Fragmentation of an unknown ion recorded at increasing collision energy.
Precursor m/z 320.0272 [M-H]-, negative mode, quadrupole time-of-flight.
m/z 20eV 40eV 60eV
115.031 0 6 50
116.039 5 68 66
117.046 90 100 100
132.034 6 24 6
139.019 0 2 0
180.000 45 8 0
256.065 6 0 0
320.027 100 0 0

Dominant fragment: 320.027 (C14H11ClN3O2S-) at low energy, 117.046 (C7H5N2-) at high energy.
fragments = 117.046 C7H5N2-, 116.039 C7H4N2-, 115.031 C7H3N2-
formula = C14H12ClN3O2S
smiles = Cc1cc(Cl)ccc1NS(=O)(=O)c1c[nH]c2ncccc12
